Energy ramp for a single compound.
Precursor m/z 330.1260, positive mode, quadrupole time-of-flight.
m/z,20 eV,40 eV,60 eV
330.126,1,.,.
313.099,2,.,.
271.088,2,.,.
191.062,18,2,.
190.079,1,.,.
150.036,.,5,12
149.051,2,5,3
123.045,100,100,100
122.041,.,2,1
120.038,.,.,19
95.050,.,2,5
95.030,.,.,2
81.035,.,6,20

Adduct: [M+H]+. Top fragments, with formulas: 191.062 C10H8FN2O+, 150.036 C8H5FNO+. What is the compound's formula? C17H16FN3O3. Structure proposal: Cc1cc(C(=O)NC(c2noc(C)n2)c2ccccc2F)c(C)o1.
